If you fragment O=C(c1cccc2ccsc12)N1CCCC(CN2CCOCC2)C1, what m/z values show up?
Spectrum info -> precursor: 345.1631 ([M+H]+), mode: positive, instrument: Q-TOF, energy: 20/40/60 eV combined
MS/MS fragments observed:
mz,intensity,formula
345.1639,100,C19H25N2O2S+
258.0955,8,C15H16NOS+
161.0062,82,C9H5OS+
151.0219,2,
133.0114,38,C8H5S+
100.0767,4,C5H10NO+
89.0396,4,
CCS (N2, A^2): 177.0
